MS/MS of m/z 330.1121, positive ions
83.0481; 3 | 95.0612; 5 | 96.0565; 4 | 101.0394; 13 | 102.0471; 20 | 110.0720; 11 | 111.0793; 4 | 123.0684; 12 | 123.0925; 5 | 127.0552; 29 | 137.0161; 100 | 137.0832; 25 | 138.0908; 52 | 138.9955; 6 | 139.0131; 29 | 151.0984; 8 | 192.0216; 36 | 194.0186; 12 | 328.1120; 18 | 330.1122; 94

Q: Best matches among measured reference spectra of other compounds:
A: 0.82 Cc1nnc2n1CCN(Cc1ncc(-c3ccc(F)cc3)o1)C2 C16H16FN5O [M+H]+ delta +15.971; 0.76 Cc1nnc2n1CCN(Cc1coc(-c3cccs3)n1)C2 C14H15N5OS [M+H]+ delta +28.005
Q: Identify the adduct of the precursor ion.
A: [M+H]+
Q: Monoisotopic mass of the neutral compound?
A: 329.1043
Q: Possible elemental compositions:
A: C16H16ClN5O (+1.5 ppm), C15H16N5O2P (+2.0 ppm), C9H18F2N5O4P (-4.9 ppm), C10H18ClF2N5O3 (-5.5 ppm), C9H21ClN5O4P (+8.7 ppm); 61 CHNOPSFCl formulas within 10 ppm
Q: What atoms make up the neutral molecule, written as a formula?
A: C16H16ClN5O
Q: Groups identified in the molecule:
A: tertiary amine; benzene ring; aryl chloride
Q: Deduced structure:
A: Cc1nnc2n1CCN(Cc1ncc(-c3ccc(Cl)cc3)o1)C2
Q: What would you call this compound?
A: 5-(4-chlorophenyl)-2-({3-methyl-5H,6H,7H,8H-[1,2,4]triazolo[4,3-a]pyrazin-7-yl}methyl)-1,3-oxazole
Q: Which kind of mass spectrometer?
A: Bruker timsTOF Pro 2
Q: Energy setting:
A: 20/40/60 eV combined
Q: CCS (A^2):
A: 179.0
